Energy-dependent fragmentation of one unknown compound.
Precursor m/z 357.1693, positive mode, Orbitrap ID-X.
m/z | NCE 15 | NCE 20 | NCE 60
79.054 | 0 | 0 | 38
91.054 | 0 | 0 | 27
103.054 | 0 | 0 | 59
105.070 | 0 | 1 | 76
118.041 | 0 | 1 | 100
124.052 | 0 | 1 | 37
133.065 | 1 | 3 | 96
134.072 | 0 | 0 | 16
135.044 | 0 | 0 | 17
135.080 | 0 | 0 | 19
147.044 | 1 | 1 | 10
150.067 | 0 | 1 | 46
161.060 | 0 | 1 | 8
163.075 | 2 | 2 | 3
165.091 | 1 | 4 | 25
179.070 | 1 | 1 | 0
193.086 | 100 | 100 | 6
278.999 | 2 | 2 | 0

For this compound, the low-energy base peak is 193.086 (C11H13O3+) and the high-energy base peak is 118.041 (C8H6O+).
Adduct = [M+H-H2O]+
Fragments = 193.086 C11H13O3+; 165.091 C10H13O2+; 150.067 C9H10O2+; 135.080 C9H11O+; 135.044 C8H7O2+; 134.072 C9H10O+; 133.065 C9H9O+; 124.052 C7H8O2+
Formula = C21H26O6
Class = Lignans, neolignans and related compounds
Np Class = Shikimates and Phenylpropanoids / Lignans
Smiles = C=CCc1cc(OC)c(OC(C)C(O)c2ccc(O)c(OC)c2)c(OC)c1
Name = Myrislignan
Reported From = Myristica fragrans
